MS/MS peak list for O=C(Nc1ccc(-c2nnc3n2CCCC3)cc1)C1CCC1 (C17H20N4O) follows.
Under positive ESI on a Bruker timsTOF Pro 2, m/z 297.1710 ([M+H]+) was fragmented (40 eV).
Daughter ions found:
moz: 269.1402 | ab: 1.00
moz: 297.1707 | ab: 0.12
moz: 216.1131 | ab: 0.09
moz: 173.0714 | ab: 0.06
moz: 215.1289 | ab: 0.06
moz: 228.1001 | ab: 0.03
moz: 227.0923 | ab: 0.03
moz: 214.1213 | ab: 0.03
